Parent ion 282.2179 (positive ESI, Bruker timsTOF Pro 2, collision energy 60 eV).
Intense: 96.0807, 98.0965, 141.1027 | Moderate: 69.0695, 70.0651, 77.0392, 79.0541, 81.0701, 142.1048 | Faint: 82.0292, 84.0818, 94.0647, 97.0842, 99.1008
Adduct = [M+H]+
Formula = C15H27N3O2
Smiles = C=CCNC(=O)N1CCCC(CNC(=O)C(C)(C)C)C1
Name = 3-[(2,2-dimethylpropanamido)methyl]-N-(prop-2-en-1-yl)piperidine-1-carboxamide
